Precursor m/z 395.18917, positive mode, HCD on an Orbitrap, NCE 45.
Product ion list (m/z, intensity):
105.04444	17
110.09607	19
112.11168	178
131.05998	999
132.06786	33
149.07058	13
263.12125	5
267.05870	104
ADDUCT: [M+H]+
NEUTRAL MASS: 394.1827
FORMULA: C22H26N4OS
SMILES: CN1CCC(CNC(=O)c2ccccc2SCc2cn3ccccc3n2)CC1
